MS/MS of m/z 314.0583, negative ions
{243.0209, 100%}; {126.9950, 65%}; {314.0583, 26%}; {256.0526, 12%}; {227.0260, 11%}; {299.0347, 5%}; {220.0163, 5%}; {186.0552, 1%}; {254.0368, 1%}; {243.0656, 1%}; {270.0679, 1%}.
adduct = [M-H]-
formula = C17H14ClNO3
fragments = 299.0347 C16H10ClNO3-; 256.0526 C15H11ClNO-; 243.0209 C14H8ClO2-; 227.0260 C14H8ClO-; 126.9950 C6H4ClO-
smiles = CN1CC(O)=C(c2ccccc2Oc2ccc(Cl)cc2)C1=O
instrument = Orbitrap ID-X
collision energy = NCE 30
